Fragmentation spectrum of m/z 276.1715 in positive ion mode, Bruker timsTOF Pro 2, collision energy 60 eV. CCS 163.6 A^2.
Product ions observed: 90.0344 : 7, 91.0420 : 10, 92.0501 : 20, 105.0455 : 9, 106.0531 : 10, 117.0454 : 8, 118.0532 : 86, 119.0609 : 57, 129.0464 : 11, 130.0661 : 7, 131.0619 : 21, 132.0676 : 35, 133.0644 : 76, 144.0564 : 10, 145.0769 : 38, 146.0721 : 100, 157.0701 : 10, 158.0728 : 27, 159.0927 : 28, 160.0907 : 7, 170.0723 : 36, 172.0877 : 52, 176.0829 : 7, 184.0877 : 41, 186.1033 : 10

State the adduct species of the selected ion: [M+H]+
Deduce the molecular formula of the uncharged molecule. C15H21N3O2
Identify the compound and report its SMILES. c1cccc2[nH]c(N3CC(COC)OC(C)(C)C3)nc12
What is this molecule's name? 2-[6-(methoxymethyl)-2,2-dimethylmorpholin-4-yl]-1H-1,3-benzodiazole
